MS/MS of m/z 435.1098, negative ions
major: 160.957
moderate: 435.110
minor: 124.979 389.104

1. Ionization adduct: [M+HCOO]-
2. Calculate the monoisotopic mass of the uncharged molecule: 390.1113
3. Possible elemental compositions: C17H24Cl2N2O4 (+0.7 ppm), C12H23FN2O9S (+2.0 ppm), C12H11F5N10 (+7.1 ppm), C16H20F6O2S (+7.1 ppm), C13H22N6O4S2 (-7.2 ppm); 165 CHNOPSFCl formulas within 10 ppm
4. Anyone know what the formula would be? C17H24Cl2N2O4
5. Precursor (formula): C18H25Cl2N2O6-
6. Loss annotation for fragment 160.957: C12H22N2O5
7. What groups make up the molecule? alcohol; urea; benzene ring; aryl chloride
8. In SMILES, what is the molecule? CC(C)OC1CC(NC(=O)NCC(O)COc2cccc(Cl)c2Cl)C1
9. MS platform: Bruker timsTOF Pro 2
10. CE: 20/40/60 eV combined
11. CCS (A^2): 206.3
